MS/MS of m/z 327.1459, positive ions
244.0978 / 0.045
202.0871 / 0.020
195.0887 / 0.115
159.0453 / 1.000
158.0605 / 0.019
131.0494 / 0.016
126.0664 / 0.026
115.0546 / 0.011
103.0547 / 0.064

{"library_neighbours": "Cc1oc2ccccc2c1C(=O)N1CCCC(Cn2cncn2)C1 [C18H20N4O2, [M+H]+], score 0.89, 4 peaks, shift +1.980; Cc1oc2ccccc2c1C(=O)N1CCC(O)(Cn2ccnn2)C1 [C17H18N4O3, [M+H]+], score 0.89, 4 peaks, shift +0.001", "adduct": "[M+H]+", "neutral_mass": "326.1379", "formula": "C17H18N4O3", "precursor_ion": "C17H19N4O3+", "smiles": "c1(C)c(C(=O)N2CCOC(c3nncn3C)C2)oc2ccccc12", "instrument": "Bruker timsTOF Pro 2", "collision_energy": "40 eV", "ccs": "175.3"}
